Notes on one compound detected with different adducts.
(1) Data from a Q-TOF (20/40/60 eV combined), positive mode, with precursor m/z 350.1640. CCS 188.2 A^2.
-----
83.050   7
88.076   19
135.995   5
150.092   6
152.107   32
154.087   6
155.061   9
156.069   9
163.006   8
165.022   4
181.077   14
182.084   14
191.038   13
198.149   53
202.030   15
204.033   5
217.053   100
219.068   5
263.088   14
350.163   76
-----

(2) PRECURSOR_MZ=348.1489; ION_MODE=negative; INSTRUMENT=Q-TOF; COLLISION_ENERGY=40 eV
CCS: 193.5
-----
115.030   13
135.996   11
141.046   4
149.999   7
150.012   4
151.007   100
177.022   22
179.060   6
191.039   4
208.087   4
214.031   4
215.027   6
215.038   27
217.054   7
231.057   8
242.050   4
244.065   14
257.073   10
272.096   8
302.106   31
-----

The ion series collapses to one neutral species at 349.1567 from 350.1640 as [M+H]+, 349.1562 from 348.1489 as [M-H]-.
{"formula": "C18H24ClN3O2", "fragments": "from the [M+H]+ precursor, 217.053 C12H10ClN2+; 198.149 C11H20NO2+; 182.084 C12H10N2+; 152.107 C9H14NO+; 88.076 C4H10NO+", "smiles": "CCOC1CC(CNc2ccc(C#N)c(Cl)c2)(N2CCOCC2)C1"}
